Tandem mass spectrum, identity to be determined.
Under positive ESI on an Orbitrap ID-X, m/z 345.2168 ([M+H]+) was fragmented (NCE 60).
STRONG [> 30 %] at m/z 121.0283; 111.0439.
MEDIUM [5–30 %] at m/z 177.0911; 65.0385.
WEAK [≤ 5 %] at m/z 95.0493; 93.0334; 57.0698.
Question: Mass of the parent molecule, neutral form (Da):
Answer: 344.2100
Question: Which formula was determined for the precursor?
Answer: C20H29N2O3+
Question: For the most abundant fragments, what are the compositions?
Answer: 177.0911 C11H13O2+, 121.0283 C7H5O2+, 65.0385 C5H5+
Question: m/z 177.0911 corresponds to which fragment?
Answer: C11H13O2+
Question: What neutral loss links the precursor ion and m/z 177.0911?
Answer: C9H16N2O
Question: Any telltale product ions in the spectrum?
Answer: 57.0698 = butyl cation
Question: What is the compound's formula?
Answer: C20H28N2O3
Question: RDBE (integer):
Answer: 8
Question: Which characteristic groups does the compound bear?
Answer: amide, lactam, benzene ring, piperidine
Question: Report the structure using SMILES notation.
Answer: C1C(=O)NCC1C1CCCCN1C(=O)c1cccc(OCC(C)C)c1
